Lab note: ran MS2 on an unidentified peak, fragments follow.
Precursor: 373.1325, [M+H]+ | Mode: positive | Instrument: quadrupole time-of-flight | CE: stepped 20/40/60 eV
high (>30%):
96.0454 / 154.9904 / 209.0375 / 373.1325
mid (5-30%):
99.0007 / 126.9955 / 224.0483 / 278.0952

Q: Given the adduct [M+H]+, what is the neutral mass? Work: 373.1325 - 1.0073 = 372.1252 Da.
Accurate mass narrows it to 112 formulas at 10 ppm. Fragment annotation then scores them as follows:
C18H20N4O3S -1.0 ppm, 100%
C15H18F2N4O5 +1.9 ppm, 100%
C11H20N10OS2 -2.9 ppm, 100%
C20H21ClN2O3 +3.1 ppm, 100%
C20H21ClN2O3 and C18H20N4O3S tie on the fragments. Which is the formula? C20H21ClN2O3 (+3.1 ppm, RDBE 11).
Key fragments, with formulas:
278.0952 C15H17ClNO2+, loss of C5H5NO
224.0483 C11H11ClNO2+, loss of C9H11NO
154.9904 C7H4ClO2+, loss of C13H18N2O
126.9955 C6H4ClO+, loss of C14H18N2O2
99.0007 C5H4Cl+, loss of C15H18N2O3
96.0454 C5H6NO+, loss of C15H16ClNO2
Result: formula C20H21ClN2O3, SMILES O=C(c1ccc(OC2CCC2)cc1Cl)N1CCC(Oc2ccncc2)C1
WARNING: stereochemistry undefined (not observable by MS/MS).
